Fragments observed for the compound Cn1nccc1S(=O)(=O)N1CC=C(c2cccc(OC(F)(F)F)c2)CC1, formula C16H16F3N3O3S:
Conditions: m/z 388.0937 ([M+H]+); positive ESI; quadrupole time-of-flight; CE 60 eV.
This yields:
'81.0454' '75', '82.0531' '100', '83.0606' '30', '130.0200' '2', '145.0076' '5', '146.0148' '3', '147.0229' '21', '174.0335' '25'
Collision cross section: 184.1
